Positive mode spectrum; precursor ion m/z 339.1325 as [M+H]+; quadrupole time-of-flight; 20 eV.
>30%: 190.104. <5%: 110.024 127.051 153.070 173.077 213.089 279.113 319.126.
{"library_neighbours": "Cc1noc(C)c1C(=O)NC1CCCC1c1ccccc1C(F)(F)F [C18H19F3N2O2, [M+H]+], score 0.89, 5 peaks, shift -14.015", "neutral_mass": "338.1242", "candidate_formulas": "C19H21ClF2O (+1.0 ppm), C12H23N2O7P (+2.8 ppm), C17H17F3N2O2 (+3.0 ppm), C8H21ClF2N6O4 (-8.5 ppm), C17H23O5P (-9.1 ppm); 70 CHNOPSFCl formulas within 10 ppm", "formula": "C17H17F3N2O2", "fragments": "110.024 C5H4NO2+", "rdbe": "9", "smiles": "c1(C(=O)NC2CCCC2c2ccccc2C(F)(F)F)cc(C)no1", "name": "3-methyl-N-{2-[2-(trifluoromethyl)phenyl]cyclopentyl}-1,2-oxazole-5-carboxamide"}
